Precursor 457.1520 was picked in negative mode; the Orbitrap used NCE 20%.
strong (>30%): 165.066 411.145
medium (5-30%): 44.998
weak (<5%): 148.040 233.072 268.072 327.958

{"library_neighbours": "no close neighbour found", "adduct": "[M+HCOO]-", "candidate_formulas": "C24H20N4O3 (+0.6 ppm), C12H23F2N8O4P (-2.4 ppm), C20H28O7S (-4.3 ppm); 84 CHNOPSFCl formulas within 5 ppm", "formula": "C24H20N4O3", "fragments": "411.145 C24H19N4O3-", "smiles": "O=C(CN1C(=O)c2cccnc2Oc2ccccc21)NCCc1c[nH]c2ccccc12", "name": "N-[2-(1H-indol-3-yl)ethyl]-2-(5-oxopyrido[2,3-b][1,5]benzoxazepin-6(5H)-yl)acetamide"}
